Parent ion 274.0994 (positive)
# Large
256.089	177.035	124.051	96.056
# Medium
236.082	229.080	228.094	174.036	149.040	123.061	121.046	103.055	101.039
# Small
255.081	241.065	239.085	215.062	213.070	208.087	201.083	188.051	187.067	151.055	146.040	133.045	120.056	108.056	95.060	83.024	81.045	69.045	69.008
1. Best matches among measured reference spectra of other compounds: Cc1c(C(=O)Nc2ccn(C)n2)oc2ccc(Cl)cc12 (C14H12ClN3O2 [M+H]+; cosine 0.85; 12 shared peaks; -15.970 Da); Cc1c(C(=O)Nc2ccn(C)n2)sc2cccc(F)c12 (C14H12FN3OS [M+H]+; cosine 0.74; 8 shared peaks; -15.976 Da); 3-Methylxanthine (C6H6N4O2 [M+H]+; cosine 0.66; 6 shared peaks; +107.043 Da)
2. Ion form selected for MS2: [M+H]+
3. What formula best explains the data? C14H12FN3O2
4. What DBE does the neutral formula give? 10
5. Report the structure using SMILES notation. Cc1c(C(=O)Nc2ccn(C)n2)oc2ccc(F)cc12
6. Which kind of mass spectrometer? Bruker timsTOF Pro 2
7. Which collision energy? 40 eV
8. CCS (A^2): 161.3
